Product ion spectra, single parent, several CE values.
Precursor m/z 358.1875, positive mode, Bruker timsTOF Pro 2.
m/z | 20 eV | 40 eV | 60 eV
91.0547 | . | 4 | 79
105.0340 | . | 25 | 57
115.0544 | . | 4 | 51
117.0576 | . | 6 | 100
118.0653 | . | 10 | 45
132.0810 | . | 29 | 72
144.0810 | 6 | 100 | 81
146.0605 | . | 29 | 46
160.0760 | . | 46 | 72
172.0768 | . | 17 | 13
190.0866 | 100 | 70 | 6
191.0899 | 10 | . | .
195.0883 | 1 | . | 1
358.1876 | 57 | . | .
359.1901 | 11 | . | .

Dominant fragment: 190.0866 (C11H12NO2+) at low energy, 117.0576 (C8H7N+) at high energy.
- Precursor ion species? [M+H]+
- Major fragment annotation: 190.0866 C11H12NO2+, 172.0768 C11H10NO+, 160.0760 C10H10NO+, 146.0605 C9H8NO+, 144.0810 C10H10N+, 132.0810 C9H10N+, 118.0653 C8H8N+, 117.0576 C8H7N+
- What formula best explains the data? C18H23N5O3
- Candidate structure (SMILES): Cc1n[nH]c(C2CN(C(=O)c3ccccc3N3CCOCC3)CCO2)n1
